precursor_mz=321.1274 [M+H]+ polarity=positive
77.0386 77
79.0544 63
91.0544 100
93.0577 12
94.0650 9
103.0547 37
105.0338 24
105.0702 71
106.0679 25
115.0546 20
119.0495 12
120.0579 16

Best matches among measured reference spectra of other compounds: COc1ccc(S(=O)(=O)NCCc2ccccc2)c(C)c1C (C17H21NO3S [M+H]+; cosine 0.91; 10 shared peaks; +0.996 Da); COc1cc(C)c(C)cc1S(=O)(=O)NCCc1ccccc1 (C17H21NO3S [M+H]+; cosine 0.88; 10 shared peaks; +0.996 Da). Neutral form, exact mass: 320.1195. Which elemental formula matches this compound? C16H20N2O3S. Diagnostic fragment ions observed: 77.0386 = phenyl. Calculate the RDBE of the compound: 8. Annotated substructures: methoxy; sulfonamide; benzene ring; pyridine. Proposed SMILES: N(CCc1ccccn1)S(=O)(=O)c1ccc(OC)c(C)c1C. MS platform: Bruker timsTOF Pro 2. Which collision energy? 60 eV. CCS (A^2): 173.2.
